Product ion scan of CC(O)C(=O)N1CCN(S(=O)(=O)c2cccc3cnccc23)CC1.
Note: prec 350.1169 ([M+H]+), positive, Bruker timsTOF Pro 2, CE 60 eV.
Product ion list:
85.076 17
101.039 4
102.047 8
103.054 4
117.058 4
118.065 5
128.050 17
129.058 100
145.053 2
146.061 21
